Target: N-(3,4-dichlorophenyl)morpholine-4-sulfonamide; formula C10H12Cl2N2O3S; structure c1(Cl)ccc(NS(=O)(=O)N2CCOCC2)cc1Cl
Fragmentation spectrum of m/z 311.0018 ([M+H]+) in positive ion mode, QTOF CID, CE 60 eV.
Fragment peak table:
(72.9837,12)
(88.0748,7) <C4H10NO+>
(90.0353,12) <C6H4N+>
(99.0000,7)
(123.9942,6) <C6H3ClN+>
(125.0031,54)
(126.0117,10) <C6H5ClN+>
(132.9613,100)
(159.9717,12) <C6H4Cl2N+>
(160.9795,45)
